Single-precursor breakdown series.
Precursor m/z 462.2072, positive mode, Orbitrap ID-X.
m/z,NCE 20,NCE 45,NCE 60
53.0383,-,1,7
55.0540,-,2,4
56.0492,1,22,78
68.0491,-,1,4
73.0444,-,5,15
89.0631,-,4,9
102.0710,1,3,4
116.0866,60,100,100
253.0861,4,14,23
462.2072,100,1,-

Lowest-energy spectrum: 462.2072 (C28H29FNO4+) on top. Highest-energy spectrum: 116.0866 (C6H11FN+) on top.
{"adduct": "[M+H]+", "fragments": "253.0861 C16H13O3+, 116.0866 C6H11FN+, 73.0444 C4H6F+, 56.0492 C3H6N+", "formula": "C28H28FNO4", "smiles": "CC1=C(c2cccc(O)c2)C(c2ccc(OCCN3CC(CF)C3)cc2)Oc2ccc(O)cc21"}
